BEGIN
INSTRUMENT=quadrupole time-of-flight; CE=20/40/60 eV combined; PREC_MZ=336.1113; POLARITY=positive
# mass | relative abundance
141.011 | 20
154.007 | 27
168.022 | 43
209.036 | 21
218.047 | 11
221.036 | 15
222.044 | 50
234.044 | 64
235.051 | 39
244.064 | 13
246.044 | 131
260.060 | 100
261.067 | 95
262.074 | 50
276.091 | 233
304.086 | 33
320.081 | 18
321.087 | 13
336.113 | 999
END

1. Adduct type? [M+H]+
2. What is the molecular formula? C16H18ClN3O3
3. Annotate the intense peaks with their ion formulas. 276.091 C14H15ClN3O+; 262.074 C13H13ClN3O+; 260.060 C13H11ClN3O+; 246.044 C12H9ClN3O+; 234.044 C11H9ClN3O+
4. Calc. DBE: 9
5. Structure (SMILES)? COC(=O)C1CCc2nnc(-c3ccc(Cl)cc3OC)n2CC1
